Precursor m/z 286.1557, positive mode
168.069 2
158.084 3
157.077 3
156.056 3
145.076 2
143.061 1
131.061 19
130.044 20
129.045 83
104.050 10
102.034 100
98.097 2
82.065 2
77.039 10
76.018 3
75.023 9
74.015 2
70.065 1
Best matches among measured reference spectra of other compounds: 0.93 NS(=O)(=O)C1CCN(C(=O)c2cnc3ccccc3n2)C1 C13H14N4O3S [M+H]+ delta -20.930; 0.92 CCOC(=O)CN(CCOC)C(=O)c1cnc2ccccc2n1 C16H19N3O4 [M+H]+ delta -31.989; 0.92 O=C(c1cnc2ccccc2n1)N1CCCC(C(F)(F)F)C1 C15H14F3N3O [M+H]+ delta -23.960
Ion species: [M+H]+
Neutral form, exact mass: 285.1477
Formula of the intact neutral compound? C16H19N3O2
Give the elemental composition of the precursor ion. C16H20N3O2+
Major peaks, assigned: 156.056 C9H6N3+, 131.061 C8H7N2+, 129.045 C8H5N2+, 77.039 C6H5+
Top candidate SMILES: CC1COC(C)(C)CN1C(=O)c1cnc2ccccc2n1
MS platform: Bruker timsTOF Pro 2
Energy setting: 60 eV
CCS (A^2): 165.6
